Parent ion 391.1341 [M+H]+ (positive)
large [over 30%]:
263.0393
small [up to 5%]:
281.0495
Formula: C19H20ClFN4O2
Fragments: 263.0393 C13H9ClFN2O+
Smiles: CNC(=O)C1CCCN1C(=O)c1nn(-c2ccc(Cl)cc2F)c2c1CCC2
Instrument: Bruker timsTOF Pro 2
Collision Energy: 40 eV
Ccs: 195.2
